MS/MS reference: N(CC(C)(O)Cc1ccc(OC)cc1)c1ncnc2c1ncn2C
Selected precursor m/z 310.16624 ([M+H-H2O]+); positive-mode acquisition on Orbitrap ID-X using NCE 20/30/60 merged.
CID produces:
{"MZ": [91.05409,121.06455,146.07240,150.07693,161.09585,162.07724,202.10864,310.16642],
 "abundance": [7,100,4,4,24,24,5,70],
 "assignment": ["C7H7+","C8H9O+","C10H10O+","C6H8N5+","C11H13O+","C7H8N5+","C10H12N5+","C17H20N5O+"]}
